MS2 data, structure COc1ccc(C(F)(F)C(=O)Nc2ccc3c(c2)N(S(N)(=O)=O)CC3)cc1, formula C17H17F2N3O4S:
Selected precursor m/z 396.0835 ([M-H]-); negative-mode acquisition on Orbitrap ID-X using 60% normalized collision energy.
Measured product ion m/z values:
strong (>30%): 77.9652 [NO2S-]
medium (5-30%): 78.9730 [HNO2S-] 142.0232 157.0403 [C9H5N2O-] 159.0560 [C9H7N2O-]
weak (<5%): 63.9620 [O2S-] 79.9808 [H2NO2S-] 108.0214 262.0749
